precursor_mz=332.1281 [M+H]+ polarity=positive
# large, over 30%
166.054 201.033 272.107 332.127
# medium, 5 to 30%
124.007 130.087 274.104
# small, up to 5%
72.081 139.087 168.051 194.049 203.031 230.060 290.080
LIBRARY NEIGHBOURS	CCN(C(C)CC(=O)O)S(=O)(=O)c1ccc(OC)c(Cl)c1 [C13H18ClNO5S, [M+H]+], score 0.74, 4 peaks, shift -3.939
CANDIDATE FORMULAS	C11H15F2N7O3 (+1.1 ppm), C13H21N3O5S (+1.9 ppm), C17H13N7O (+8.0 ppm); 60 CHNOPSFCl formulas within 10 ppm
FORMULA	C13H21N3O5S
SMILES	CCCN(CC(=O)OC)S(=O)(=O)c1cnn(C2CCOC2)c1
NAME	methyl 2-[N-propyl-1-(oxolan-3-yl)-1H-pyrazole-4-sulfonamido]acetate
INSTRUMENT	Bruker timsTOF Pro 2
COLLISION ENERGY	20 eV
CCS	175.5
